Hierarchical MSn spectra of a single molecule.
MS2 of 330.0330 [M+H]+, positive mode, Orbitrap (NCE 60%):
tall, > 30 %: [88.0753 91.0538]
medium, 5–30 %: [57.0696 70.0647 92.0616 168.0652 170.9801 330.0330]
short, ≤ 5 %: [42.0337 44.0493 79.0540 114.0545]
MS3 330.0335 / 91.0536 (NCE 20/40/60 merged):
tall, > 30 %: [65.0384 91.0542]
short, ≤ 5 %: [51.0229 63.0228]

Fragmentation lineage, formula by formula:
C13H17BrNO4+, minus C6H10BrNO4 gives C7H7+
Top-ranked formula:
C13H16BrNO4
Q: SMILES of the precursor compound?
O=C1OC2C(Br)C3CC2C1C3C(=O)N1CCOCC1
